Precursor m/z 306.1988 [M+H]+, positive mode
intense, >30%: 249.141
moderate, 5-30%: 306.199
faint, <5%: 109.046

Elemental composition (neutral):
C17H24FN3O
Precursor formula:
C17H25FN3O+
Main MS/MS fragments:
249.141 C14H18FN2O+
Structure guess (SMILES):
C(NC(=O)N1CCC1)C1CCN(Cc2ccccc2F)CC1
Known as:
N-({1-[(2-fluorophenyl)methyl]piperidin-4-yl}methyl)azetidine-1-carboxamide
Which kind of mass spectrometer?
Bruker timsTOF Pro 2
CE:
20 eV
CCS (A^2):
170.0
